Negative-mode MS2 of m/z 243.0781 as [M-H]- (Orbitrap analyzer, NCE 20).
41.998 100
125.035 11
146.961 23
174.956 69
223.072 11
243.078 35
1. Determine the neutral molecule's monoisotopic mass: 244.0859
2. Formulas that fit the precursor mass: C6H18ClN4O2P (-0.9 ppm), C10H13FN2O4 (-2.3 ppm), C11H17O4P (-4.4 ppm); 10 CHNOPSFCl formulas within 5 ppm
3. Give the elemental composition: C10H13FN2O4
